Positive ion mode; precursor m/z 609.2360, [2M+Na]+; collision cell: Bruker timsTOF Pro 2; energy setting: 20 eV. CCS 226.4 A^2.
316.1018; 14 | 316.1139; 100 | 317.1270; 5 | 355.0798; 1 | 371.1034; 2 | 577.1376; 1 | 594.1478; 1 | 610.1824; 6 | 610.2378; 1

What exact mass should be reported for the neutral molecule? 293.1239. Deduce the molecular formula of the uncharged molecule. C13H18F3NO3.
